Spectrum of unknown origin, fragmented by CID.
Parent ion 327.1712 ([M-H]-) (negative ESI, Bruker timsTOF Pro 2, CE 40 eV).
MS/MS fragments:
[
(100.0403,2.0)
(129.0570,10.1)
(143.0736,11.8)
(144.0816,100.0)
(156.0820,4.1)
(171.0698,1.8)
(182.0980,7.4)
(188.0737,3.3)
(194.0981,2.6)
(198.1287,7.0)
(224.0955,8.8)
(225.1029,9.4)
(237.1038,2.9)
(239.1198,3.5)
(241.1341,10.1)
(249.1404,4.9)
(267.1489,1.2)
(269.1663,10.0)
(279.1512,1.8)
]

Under [M-H]-, neutral M equals 327.1712 + 1.0073 = 328.1785 Da.
Formula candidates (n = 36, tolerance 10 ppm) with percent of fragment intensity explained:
C9H22F2N8O3 +0.6 ppm, 96%
C19H24N2O3 -0.7 ppm, 100%
C12H21FN8O2 +4.0 ppm, 95%
C17H21FN6 -8.2 ppm, 91%
C19H24N2O3 was retained as the molecular formula: -0.7 ppm, RDBE 9, best fragment agreement.
Fragments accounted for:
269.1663 C17H21N2O-, loss of C2H2O2
249.1404 C17H17N2-, loss of C2H6O3
241.1341 C15H17N2O-, loss of C4H6O2
239.1198 C15H15N2O-, loss of C4H8O2
225.1029 C14H13N2O-, loss of C5H10O2
224.0955 C14H12N2O-, loss of C5H11O2
156.0820 C11H10N-, loss of C8H13NO3
144.0816 C10H10N-, loss of C9H13NO3
143.0736 C10H9N-, loss of C9H14NO3
Annotated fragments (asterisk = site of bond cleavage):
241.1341 *N(CC(*)(C)C)C(=O)c1cc2c(CC)cccc2[nH]1
239.1198 *N(CC(*)(C)C)C(=O)c1cc2c(CC)cccc2[nH]1
144.0816 *c1cc2c(CC)cccc2[nH]1
143.0736 *c1cc2c(CC)cccc2[nH]1
Candidate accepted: CCc1cccc2[nH]c(C(=O)N3CC(C)(C)OC4COCC43)cc12, C19H24N2O3.
